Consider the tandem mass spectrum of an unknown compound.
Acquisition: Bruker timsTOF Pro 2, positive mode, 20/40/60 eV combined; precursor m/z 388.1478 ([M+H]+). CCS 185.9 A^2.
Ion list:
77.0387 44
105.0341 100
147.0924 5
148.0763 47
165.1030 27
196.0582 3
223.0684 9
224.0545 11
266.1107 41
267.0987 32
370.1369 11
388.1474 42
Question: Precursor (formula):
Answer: C20H20F2N3O3+
Question: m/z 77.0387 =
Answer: C6H5+
Question: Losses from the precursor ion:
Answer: H2O (water) to 370.1369
Question: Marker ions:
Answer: 77.0387 = phenyl
Question: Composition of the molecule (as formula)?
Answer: C20H19F2N3O3
Question: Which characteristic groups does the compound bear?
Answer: amide; lactam; benzene ring; aryl fluoride
Question: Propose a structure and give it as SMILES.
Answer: O=C(NCCNC(=O)C1CCN(c2ccc(F)c(F)c2)C1=O)c1ccccc1
